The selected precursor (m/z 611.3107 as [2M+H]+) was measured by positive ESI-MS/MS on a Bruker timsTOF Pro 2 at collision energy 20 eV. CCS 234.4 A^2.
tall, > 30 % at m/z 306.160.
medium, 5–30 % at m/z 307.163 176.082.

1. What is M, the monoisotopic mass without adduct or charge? 305.1528
2. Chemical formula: C19H19N3O
3. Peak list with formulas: 306.160 C19H20N3O+; 176.082 C9H10N3O+
4. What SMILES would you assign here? CN(CC1(c2ccccc2)CC1)C(=O)c1cccc2cn[nH]c12
